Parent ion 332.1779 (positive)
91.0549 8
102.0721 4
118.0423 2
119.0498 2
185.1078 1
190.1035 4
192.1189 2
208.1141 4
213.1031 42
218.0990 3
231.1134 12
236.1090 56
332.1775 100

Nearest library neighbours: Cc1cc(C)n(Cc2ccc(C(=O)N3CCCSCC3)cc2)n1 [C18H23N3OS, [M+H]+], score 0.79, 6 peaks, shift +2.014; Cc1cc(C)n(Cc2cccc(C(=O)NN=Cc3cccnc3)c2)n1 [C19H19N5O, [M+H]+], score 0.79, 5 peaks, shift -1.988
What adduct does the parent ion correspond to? [M+H]+
Formula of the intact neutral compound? C18H22FN3O2
Identify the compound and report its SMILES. Cc1cc(C)n(Cc2ccc(C(=O)N3CC(F)CC3CO)cc2)n1
Instrument: Bruker timsTOF Pro 2
CE: 20 eV
